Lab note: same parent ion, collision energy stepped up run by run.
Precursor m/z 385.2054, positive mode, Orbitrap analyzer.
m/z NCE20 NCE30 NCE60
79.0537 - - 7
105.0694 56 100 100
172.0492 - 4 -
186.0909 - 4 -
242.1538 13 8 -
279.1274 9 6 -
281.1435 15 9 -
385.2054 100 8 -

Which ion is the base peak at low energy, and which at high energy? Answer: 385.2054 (C21H29N4OS+) and 105.0694 (C8H9+), respectively.
What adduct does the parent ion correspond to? [M+H]+. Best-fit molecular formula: C21H28N4OS. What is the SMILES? Cc1ccc(CN(Cc2cc(=O)n3nc(C(C)C)sc3n2)CC(C)C)cc1.
